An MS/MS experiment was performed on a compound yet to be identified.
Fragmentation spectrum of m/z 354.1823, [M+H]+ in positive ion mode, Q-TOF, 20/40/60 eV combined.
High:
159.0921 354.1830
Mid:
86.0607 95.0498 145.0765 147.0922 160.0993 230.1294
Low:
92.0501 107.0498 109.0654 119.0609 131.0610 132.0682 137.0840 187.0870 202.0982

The [M+H]+ assignment implies a neutral mass of 354.1823 - 1.0073 = 353.1750 Da.
Tolerance 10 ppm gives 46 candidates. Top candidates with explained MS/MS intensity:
C17H24FN3O4 -0.2 ppm, 100%
C13H23N9OS +1.1 ppm, 100%
C20H23N3O3 +3.1 ppm, 100%
C15H24ClN7O +5.5 ppm, 100%
Coverage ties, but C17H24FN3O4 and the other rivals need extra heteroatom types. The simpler C20H23N3O3 is right (+3.1 ppm; RDBE 11).
Peak-by-peak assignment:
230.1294 C13H16N3O+, loss of C7H8O2
187.0870 C11H11N2O+, loss of C9H13NO2
160.0993 C10H12N2+, loss of C10H12NO3
159.0921 C10H11N2+, loss of C10H13NO3
147.0922 C9H11N2+, loss of C11H13NO3
145.0765 C9H9N2+, loss of C11H15NO3
95.0498 C6H7O+, loss of C14H17N3O2
86.0607 C4H8NO+, loss of C16H16N2O2
Structural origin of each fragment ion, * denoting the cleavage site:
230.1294 *CCN(*)C(=O)Cn1c(CC)nc2ccccc21
187.0870 *C(=O)Cn1c(CC)nc2ccccc21
160.0993 *Cn1c(CC)nc2ccccc21
159.0921 *Cn1c(CC)nc2ccccc21
Identified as CCc1nc2ccccc2n1CC(=O)N1CCOCC1c1ccc(C)o1 (molecular formula C20H23N3O3).
